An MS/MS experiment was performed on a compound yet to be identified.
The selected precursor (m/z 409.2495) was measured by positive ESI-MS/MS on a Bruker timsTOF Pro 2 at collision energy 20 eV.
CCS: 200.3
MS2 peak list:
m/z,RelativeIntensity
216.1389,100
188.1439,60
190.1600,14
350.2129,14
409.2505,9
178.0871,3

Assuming [M+H]+, what neutral mass results? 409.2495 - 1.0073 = 408.2422 Da.
Within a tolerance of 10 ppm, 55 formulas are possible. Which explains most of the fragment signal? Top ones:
C25H32N2O3 +2.3 ppm, 100%
C19H33N6O2P +4.8 ppm, 100%
C18H29FN8O2 +6.1 ppm, 100%
Equal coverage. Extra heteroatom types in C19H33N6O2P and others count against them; C25H32N2O3 stands (+2.3 ppm, RDBE 11).
Which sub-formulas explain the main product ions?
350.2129 C23H28NO2+, loss of C2H5NO
216.1389 C14H18NO+, loss of C11H15NO2
190.1600 C13H20N+, loss of C12H13NO3
188.1439 C13H18N+, loss of C12H15NO3
Structural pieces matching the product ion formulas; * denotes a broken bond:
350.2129 *C(CC(=O)N1CCCC1C(CC)c1ccccc1)c1ccc(OC)cc1
216.1389 *C(=O)N1CCCC1C(CC)c1ccccc1
190.1600 *N1CCCC1C(CC)c1ccccc1
188.1439 *N1CCCC1C(CC)c1ccccc1
With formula C25H32N2O3, the structure that explains the spectrum is CCC(c1ccccc1)C1CCCN1C(=O)CC(NC(C)=O)c1ccc(OC)cc1.
